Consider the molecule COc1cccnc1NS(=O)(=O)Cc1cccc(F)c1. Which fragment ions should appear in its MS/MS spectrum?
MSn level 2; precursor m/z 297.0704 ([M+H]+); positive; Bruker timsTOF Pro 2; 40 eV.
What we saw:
data:
  - [171.023, 48]
  - [123.056, 94]
  - [109.045, 1000]
  - [83.029, 56]
